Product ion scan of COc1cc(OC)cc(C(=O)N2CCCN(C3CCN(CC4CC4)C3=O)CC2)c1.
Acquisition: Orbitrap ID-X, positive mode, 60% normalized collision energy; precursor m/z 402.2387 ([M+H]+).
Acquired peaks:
55.054 <3> = C4H7+; 84.080 <6> = C5H10N+; 86.096 <2> = C5H12N+; 95.049 <3> = C6H7O+; 98.083 <2> = C5H10N2+; 109.064 <3> = C7H9O+; 122.036 <14>; 125.059 <5> = C7H9O2+; 135.055 <2> = C7H7N2O+; 137.059 <3> = C8H9O2+
155.070 <43>; 165.054 <100> = C9H9O3+; 220.097 <2> = C12H14NO3+; 222.112 <7> = C12H16NO3+; 234.112 <6> = C13H16NO3+
